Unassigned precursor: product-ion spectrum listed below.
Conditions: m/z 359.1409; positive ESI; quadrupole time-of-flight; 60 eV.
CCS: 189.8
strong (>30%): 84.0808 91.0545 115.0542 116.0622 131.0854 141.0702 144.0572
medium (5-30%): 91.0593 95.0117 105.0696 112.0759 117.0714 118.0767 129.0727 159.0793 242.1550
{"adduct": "[M+Na]+", "neutral_mass": "336.1508", "precursor_ion": "C17H24N2NaO3S+", "diagnostic_ions": "91.0545 = benzyl/tropylium", "formula": "C17H24N2O3S", "groups": "amide, sulfonamide, benzene ring, pyrrolidine", "smiles": "C(=O)(C1CC1c1ccccc1C)N1CCCC1CS(=O)(=O)NC"}
